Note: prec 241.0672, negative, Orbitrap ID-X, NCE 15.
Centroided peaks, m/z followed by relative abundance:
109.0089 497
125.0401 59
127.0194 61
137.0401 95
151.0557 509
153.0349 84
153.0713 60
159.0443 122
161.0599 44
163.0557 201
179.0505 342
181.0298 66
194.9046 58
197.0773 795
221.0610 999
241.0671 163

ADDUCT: [M-H]-
FORMULA: C12H12F2O3
SMILES: O=C(O)C1(c2ccc(F)cc2F)CCOCC1
